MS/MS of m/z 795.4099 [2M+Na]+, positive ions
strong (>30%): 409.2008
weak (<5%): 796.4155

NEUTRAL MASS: 386.2107
FORMULA: C24H26N4O
FRAGMENTS: 409.2008 C24H26N4NaO+
INSTRUMENT: Bruker timsTOF Pro 2
COLLISION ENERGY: 20/40/60 eV combined
CCS: 279.3
